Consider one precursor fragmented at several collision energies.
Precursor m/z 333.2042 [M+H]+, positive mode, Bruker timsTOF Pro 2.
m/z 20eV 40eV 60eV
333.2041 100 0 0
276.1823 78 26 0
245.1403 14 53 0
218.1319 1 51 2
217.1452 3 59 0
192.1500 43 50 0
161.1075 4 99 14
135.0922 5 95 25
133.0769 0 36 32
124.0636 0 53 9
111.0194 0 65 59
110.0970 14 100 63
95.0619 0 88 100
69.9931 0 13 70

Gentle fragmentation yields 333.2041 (C16H25N6O2+) as the main ion, while stronger fragmentation makes 95.0619 (C5H7N2+) the main ion.
1. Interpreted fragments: 276.1823 C14H22N5O+, 217.1452 C12H17N4+, 192.1500 C11H18N3+, 161.1075 C10H13N2+, 135.0922 C8H11N2+, 133.0769 C8H9N2+, 111.0194 C4H3N2O2+, 110.0970 C7H12N+
2. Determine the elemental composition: C16H24N6O2
3. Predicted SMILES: Cc1nonc1C(=O)N(C)CC1CCCN(C)C1c1ccnn1C
